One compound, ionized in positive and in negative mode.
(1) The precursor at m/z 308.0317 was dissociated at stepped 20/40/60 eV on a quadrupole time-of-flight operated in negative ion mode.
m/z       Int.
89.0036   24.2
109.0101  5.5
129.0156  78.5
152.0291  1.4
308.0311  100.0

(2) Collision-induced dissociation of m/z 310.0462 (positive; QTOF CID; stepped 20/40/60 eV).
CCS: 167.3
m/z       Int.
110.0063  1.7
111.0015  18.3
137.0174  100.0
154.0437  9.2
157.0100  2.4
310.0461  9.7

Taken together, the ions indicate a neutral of 309.0390 from 308.0317 as [M-H]-, 309.0389 from 310.0462 as [M+H]+.
{"formula": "C13H9F2N3O2S", "fragments": "from the [M-H]- precursor, 129.0156 C6H3F2O-; 89.0036 C6HO-", "smiles": "O=C(NCc1cn2ccsc2n1)c1c(O)cc(F)cc1F", "name": "2,4-difluoro-6-hydroxy-N-({imidazo[2,1-b][1,3]thiazol-6-yl}methyl)benzamide"}
